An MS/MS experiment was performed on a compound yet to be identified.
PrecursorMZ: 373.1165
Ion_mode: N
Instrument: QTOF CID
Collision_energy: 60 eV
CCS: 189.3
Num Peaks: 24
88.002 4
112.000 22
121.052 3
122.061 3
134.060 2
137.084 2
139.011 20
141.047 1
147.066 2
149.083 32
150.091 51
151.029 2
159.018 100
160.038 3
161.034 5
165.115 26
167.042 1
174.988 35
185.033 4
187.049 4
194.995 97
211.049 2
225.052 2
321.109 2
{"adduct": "[M-H]-", "formula": "C15H18ClF3N6", "smiles": "CN(C)c1n[nH]c(C2CCN(c3ncc(C(F)(F)F)cc3Cl)CC2)n1"}
